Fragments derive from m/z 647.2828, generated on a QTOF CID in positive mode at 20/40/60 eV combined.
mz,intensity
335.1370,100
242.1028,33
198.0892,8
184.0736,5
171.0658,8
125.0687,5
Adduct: [2M+Na]+. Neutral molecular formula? C18H20N2O3. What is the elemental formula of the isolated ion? C36H40N4NaO6+. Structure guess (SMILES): NC(=O)CCCNC(=O)C(Oc1ccccc1)c1ccccc1. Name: 4-(2-phenoxy-2-phenylacetamido)butanamide.
